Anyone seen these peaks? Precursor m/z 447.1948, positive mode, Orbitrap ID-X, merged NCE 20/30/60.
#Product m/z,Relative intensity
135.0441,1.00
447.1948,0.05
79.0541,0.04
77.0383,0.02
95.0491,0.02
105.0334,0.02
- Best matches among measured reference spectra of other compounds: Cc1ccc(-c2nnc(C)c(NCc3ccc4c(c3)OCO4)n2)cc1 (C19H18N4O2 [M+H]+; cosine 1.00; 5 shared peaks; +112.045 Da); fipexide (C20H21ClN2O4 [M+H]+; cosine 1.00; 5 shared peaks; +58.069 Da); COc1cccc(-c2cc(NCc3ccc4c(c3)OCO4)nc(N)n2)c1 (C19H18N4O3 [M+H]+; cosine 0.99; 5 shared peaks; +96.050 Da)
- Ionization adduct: [M+H]+
- Formulas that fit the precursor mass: C23H30N2O5S (0.0 ppm), C25H27N4O2P (+0.8 ppm), C26H26F4O2 (+1.4 ppm), C23H33ClF2O2S (+3.9 ppm), C13H31FN8O4S2 (-4.1 ppm); 94 CHNOPSFCl formulas within 5 ppm
- Which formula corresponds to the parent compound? C23H30N2O5S
- Top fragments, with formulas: 135.0441 C8H7O2+, 79.0541 C6H7+
- Write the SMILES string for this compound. CCCCOc1ccc(S(=O)(=O)N2CCN(Cc3ccc4c(c3)OCO4)CC2)cc1C
